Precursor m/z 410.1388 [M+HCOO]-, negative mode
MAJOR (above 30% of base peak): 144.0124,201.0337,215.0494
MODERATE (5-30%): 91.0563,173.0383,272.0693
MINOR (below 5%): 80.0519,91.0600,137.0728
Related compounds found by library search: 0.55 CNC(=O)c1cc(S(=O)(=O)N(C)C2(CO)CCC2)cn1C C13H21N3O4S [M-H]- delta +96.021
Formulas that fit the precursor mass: C17H23N3O4S (-0.9 ppm), C17H20F5NO2 (-2.3 ppm), C14H25Cl2N5O2 (+5.7 ppm), C19H21F2NO4 (-8.9 ppm); 79 CHNOPSFCl formulas within 10 ppm
What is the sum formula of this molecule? C17H23N3O4S
Formula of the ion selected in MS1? C18H24N3O6S-
The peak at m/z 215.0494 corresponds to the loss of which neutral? C10H13NO3
Structural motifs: amide; alcohol; sulfonamide; benzene ring
Top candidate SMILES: CNC(=O)c1cc(S(=O)(=O)N(C)CC(O)Cc2ccccc2)cn1C
Instrument: Bruker timsTOF Pro 2
CE: 40 eV
Collision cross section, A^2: 189.0
